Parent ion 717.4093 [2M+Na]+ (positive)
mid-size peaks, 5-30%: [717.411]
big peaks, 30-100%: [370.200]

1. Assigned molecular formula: C20H29NO4
2. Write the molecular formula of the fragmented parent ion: C40H58N2NaO8+
3. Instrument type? Bruker timsTOF Pro 2
4. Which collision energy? 20 eV
5. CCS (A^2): 267.5
